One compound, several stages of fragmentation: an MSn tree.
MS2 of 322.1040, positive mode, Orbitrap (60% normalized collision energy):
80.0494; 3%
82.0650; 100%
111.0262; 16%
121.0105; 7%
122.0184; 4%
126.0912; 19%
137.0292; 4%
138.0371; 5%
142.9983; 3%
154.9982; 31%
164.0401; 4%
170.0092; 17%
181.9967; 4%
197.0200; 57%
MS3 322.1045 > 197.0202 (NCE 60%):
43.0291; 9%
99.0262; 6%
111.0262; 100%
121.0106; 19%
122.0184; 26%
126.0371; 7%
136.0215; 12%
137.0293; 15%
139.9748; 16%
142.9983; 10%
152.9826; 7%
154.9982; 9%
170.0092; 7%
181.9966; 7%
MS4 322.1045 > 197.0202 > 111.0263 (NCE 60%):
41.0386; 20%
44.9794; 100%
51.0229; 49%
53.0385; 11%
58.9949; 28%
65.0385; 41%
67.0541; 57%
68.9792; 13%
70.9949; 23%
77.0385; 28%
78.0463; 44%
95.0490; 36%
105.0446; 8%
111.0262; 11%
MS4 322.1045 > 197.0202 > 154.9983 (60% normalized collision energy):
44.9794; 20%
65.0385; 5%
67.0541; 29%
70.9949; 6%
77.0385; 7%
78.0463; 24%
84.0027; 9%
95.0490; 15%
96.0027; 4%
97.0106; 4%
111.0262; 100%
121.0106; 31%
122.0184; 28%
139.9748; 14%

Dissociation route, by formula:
C15H20N3OS2+ -(C7H11NO)-> C8H9N2S2+ -(CH2N2)-> C7H7S2+
Adduct: [M+H]+
Suggest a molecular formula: C15H19N3OS2
Structure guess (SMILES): Cc1ccc(-c2csc(NC(=O)CCC3CCNC3)n2)s1
